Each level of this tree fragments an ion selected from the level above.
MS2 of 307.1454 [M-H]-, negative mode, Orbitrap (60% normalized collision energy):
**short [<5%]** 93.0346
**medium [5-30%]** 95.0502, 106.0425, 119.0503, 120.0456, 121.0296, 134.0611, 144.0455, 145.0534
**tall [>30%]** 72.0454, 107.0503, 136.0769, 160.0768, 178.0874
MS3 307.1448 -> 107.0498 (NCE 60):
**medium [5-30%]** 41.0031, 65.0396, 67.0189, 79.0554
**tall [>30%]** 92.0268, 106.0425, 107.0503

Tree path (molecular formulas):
C19H19N2O2- -(C12H12N2O)-> C7H7O-
{"formula": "C19H20N2O2", "smiles": "c1(O)cccc(CN(C)C(=O)CCc2c[nH]c3ccccc23)c1"}
